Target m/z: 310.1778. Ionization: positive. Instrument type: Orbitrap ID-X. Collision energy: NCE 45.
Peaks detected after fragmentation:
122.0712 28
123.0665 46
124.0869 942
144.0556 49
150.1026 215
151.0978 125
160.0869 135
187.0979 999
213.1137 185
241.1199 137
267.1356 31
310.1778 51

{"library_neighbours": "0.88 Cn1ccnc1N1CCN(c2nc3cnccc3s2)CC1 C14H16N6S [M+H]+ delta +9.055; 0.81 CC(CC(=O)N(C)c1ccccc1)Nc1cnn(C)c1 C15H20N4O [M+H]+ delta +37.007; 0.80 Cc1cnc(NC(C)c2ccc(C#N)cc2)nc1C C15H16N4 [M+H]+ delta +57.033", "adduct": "[M+H]+", "formula": "C16H19N7", "fragments": "187.0979 C10H11N4+; 150.1026 C8H12N3+; 124.0869 C6H10N3+", "smiles": "Cc1nc(N2CCN(c3nccn3C)CC2)c2ccncc2n1"}
